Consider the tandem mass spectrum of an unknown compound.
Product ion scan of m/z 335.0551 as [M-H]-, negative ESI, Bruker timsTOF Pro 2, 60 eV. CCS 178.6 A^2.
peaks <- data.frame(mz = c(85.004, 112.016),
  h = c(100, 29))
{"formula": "C14H13ClN4O4", "smiles": "O=C(NC1CCCOc2cc(Cl)ccc21)c1n[nH]cc1[N+](=O)[O-]"}
